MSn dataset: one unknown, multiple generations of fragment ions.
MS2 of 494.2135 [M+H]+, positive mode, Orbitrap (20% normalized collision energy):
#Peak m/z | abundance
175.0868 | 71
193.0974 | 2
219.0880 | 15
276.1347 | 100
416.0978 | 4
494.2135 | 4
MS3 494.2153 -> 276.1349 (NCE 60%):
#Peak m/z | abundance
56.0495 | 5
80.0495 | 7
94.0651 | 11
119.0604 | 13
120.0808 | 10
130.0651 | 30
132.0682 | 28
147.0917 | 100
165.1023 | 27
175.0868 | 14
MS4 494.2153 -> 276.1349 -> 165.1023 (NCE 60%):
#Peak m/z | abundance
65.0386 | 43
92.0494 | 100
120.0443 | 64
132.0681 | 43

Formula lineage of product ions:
C24H28N7O5+ -(C10H10N4O2)-> C14H18N3O3+ -(C5H5NO2)-> C9H13N2O+
- What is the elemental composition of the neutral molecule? C24H27N7O5
- Name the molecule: FGFR4-IN-1
- Give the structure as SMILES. C1CN(Cc2cc3c(nc2C=O)N(C(=O)Nc2cc(NCCOC)c(C#N)cn2)CCC3)C(=O)CO1
